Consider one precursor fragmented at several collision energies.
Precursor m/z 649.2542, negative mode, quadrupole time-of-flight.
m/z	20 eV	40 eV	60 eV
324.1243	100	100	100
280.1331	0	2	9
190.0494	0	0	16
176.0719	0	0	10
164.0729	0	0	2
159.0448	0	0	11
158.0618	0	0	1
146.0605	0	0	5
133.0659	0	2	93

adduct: [2M-H]-
formula: C19H19NO4
smiles: O=C(O)c1cccc(CCNC(=O)C2CCOc3ccccc32)c1
